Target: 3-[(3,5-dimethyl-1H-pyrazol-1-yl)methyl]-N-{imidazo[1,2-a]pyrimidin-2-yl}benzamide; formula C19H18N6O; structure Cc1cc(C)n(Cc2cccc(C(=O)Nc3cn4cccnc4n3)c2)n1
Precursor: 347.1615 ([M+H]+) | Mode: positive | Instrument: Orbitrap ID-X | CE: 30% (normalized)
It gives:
* ion 97.0759: 0.042 <C5H9N2+>
* ion 155.0602: 0.092
* ion 156.0680: 0.029
* ion 169.0760: 0.056 <C11H9N2+>
* ion 196.0870: 0.029 <C12H10N3+>
* ion 213.1023: 0.184 <C13H13N2O+>
* ion 223.0981: 0.024 <C13H11N4+>
* ion 231.1129: 0.105
* ion 251.0927: 1.000 <C14H11N4O+>
* ion 347.1614: 0.153 <C19H19N6O+>
